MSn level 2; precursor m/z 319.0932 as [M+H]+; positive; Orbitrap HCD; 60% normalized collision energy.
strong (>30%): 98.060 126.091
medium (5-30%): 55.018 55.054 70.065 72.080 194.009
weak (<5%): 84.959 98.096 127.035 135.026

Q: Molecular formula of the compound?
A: C16H18N2OS2
Q: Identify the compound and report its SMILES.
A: O=C(CCSc1nc(-c2ccccc2)cs1)N1CCCC1
Q: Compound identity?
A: 3-oxo-3-(1-pyrrolidinyl)propyl 4-phenyl-1,3-thiazol-2-yl sulfide
